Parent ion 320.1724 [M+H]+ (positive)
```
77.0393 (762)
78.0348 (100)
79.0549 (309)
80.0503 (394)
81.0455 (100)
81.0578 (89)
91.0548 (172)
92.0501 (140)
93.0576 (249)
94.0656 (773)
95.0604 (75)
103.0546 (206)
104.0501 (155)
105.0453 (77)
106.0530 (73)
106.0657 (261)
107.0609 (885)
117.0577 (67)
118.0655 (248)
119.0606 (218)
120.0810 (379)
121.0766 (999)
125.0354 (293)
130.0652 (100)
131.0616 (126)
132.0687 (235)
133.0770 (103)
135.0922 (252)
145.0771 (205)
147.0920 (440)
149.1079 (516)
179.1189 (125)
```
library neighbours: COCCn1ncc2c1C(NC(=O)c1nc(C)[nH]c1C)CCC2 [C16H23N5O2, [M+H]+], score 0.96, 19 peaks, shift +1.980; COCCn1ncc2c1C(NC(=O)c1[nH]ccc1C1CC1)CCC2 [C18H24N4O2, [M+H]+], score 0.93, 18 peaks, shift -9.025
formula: C15H21N5O3
smiles: C1CCc2cnn(CCOC)c2C1NC(=O)c1cn(C)c(=O)[nH]1
instrument: Bruker timsTOF Pro 2
collision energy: 60 eV
ccs: 181.8
